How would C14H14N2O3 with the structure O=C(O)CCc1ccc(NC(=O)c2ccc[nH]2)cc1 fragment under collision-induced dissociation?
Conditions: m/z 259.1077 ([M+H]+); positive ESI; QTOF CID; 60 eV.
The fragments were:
+++ 30-100%: [106.0661 [C7H8N+]]
++ 5-30%: [94.0288 [C5H4NO+], 79.0556 [C6H7+], 77.0396 [C6H5+]]
+ 0-5%: [116.0491 [C8H6N+], 104.0495 [C7H6N+], 91.0553 [C7H7+], 80.0505]
Collision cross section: 162.2
